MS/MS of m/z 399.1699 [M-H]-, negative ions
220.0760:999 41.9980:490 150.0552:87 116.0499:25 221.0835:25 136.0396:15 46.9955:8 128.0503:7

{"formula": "C25H24N2O3", "diagnostic_ions": "41.9980 = cyanate", "smiles": "COc1ccc(C(CNC(=O)c2ccccc2OC)c2c[nH]c3ccccc23)cc1", "instrument": "Orbitrap ID-X", "collision_energy": "NCE 45"}
